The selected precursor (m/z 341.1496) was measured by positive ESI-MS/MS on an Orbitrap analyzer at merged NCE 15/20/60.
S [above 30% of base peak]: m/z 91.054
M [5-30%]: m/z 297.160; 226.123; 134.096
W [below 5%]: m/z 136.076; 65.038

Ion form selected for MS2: [M+H]+
Elemental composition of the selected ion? C19H21N2O4+
Interpret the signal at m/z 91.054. C7H7+
Provide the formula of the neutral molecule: C19H20N2O4
Total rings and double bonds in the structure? 11
List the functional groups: amide; ketone; carbamate; benzene ring
State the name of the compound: [1-(2-oxo-2-phenyl-ethylcarbamoyl)-ethyl]-carbamic acid benzyl ester
Propose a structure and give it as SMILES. CC(NC(=O)OCc1ccccc1)C(=O)NCC(=O)c1ccccc1
